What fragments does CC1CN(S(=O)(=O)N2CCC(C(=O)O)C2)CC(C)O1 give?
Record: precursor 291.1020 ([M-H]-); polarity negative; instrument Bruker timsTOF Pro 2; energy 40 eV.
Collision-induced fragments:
pico 91.981 intens. 999, pico 247.111 intens. 458, pico 193.065 intens. 277, pico 178.055 intens. 215, pico 133.019 intens. 215, pico 134.028 intens. 164, pico 135.024 intens. 89, pico 64.970 intens. 51, pico 79.980 intens. 50, pico 77.964 intens. 48, pico 63.962 intens. 45, pico 189.069 intens. 36
Ion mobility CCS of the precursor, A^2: 184.1
